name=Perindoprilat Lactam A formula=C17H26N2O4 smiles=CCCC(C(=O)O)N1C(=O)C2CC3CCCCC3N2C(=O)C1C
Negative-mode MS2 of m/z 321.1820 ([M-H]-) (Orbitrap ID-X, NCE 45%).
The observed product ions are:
206.1176 100 C12H16NO2-
124.0397 22 C6H6NO2-
221.1284 17 C12H17N2O2-
221.1650 8 C13H21N2O-
277.1912 6 C16H25N2O2-
259.1805 6 C16H23N2O-
154.0865 6 C8H12NO2-
178.1229 5 C11H16NO-
126.0917 4 C7H12NO-
192.1023 4 C11H14NO2-
68.0498 3 C4H6N-
206.1526 3
41.9981 3 CNO-
